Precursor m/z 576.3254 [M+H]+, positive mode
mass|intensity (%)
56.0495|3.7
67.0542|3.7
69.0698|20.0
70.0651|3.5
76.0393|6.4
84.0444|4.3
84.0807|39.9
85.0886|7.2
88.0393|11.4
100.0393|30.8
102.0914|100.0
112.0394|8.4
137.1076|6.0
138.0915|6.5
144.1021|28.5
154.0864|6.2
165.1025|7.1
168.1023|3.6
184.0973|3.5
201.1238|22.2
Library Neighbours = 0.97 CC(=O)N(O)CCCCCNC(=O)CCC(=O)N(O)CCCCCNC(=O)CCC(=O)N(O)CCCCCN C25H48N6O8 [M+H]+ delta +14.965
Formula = C25H45N5O10
Class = Fatty amides
Smiles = CC(=O)N(O)CCCCCNC(=O)CCC(=O)N(O)CCCCCNC(=O)CCC(=O)N(O)CCCCC(=O)O
Name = MFO-1
Instrument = Orbitrap ID-X
Collision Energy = NCE 60
